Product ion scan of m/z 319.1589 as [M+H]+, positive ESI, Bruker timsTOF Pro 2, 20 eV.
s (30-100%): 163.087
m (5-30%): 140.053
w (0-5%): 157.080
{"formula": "C16H22N4OS", "fragments": "163.087 C9H11N2O+; 140.053 C7H10NS+", "rdbe": "8", "groups": "urea; pyridine; thiazole", "smiles": "N(C(=O)NC(CC)c1nc(C)cs1)c1c(C)cc(C)nc1C"}
